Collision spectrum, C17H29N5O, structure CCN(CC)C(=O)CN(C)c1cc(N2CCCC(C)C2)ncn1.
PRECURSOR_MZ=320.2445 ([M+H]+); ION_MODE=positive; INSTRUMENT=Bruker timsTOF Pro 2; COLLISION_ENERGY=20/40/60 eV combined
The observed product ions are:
95.062   2
149.083   3
149.108   3
205.146   19
219.162   100
247.157   71
320.246   100
CCS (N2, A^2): 184.5
